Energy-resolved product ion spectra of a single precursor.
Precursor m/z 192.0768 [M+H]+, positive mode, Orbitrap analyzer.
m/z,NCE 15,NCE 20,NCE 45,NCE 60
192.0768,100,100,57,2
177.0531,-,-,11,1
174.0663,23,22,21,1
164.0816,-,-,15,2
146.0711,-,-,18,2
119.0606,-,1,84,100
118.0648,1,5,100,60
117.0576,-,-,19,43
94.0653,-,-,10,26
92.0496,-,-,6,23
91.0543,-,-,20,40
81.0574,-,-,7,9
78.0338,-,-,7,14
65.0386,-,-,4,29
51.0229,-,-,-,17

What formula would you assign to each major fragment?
177.0531 C8H7N3O2+; 174.0663 C9H8N3O+; 164.0816 C8H10N3O+; 146.0711 C8H8N3+; 78.0338 C5H4N+; 65.0386 C5H5+; 51.0229 C4H3+
Empirical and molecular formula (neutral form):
C9H9N3O2
Proposed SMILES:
Cn1ccc(-c2cc(C(=O)O)[nH]n2)c1
